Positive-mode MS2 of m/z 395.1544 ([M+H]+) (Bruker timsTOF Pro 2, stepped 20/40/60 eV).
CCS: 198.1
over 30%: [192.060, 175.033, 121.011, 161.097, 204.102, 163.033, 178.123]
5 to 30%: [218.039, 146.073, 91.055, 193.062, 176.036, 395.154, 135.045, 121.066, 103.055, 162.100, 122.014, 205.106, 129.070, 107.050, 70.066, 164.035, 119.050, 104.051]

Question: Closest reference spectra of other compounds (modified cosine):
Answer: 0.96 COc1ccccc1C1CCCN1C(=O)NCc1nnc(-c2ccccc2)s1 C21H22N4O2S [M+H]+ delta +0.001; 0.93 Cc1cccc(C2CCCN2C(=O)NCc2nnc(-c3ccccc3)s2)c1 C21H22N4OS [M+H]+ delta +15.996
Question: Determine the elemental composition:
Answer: C21H22N4O2S
Question: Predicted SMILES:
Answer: COc1ccc(C2CCCN2C(=O)NCc2nnc(-c3ccccc3)s2)cc1
